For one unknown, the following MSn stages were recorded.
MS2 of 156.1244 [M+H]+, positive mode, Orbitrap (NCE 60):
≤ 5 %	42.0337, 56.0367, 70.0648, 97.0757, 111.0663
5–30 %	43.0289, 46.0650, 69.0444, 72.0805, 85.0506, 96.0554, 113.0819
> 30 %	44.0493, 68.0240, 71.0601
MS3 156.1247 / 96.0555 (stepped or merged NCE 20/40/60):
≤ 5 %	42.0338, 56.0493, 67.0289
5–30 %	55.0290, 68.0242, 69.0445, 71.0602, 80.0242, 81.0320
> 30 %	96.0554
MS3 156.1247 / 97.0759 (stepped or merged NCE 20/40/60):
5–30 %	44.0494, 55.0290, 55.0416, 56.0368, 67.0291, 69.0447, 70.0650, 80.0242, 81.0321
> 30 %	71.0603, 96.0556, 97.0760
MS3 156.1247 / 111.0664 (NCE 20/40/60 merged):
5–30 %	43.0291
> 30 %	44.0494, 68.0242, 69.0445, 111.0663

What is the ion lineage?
C6H14N5+, minus C2H8N2 gives C4H6N3+
C6H14N5+, minus CH5N3 gives C5H9N2+
C6H14N5+, minus C2H7N gives C4H7N4+
Deduce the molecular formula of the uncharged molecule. C6H13N5
Q: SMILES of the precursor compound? CC1N=C(N)NC(N(C)C)=N1
